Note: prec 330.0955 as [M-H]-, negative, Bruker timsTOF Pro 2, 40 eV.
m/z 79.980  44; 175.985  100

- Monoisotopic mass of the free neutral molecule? 331.1024
- What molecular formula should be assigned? C13H21N3O3S2
- m/z 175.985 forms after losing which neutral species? C8H14N2O
- Can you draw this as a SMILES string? Cc1sc(C(=O)N2CCCC(C)C2CN)cc1S(N)(=O)=O
